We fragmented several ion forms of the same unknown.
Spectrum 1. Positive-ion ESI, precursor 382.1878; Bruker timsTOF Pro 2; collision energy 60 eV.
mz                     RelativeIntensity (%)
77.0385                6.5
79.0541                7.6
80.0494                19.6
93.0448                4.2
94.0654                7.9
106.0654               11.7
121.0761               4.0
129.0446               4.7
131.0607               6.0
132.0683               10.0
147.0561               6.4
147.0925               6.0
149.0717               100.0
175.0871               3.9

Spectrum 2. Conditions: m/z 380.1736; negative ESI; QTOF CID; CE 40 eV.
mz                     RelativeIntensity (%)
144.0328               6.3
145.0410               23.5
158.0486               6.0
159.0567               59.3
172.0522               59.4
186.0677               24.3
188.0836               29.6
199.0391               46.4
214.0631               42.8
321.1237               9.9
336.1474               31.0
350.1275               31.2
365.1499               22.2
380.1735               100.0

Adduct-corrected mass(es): 381.1805 from 382.1878 as [M+H]+, 381.1809 from 380.1736 as [M-H]-.
Molecular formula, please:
C20H23N5O3
Note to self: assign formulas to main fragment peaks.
from the [M+H]+ precursor, 149.0717 C8H9N2O+, 147.0561 C8H7N2O+, 132.0683 C8H8N2+, 106.0654 C7H8N+, 77.0385 C6H5+
Propose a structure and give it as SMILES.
c1ccc2c(=O)[nH]c(CN(C)C(=O)c3c4c(nn3C)C(C)OC(C)C4)nc2c1
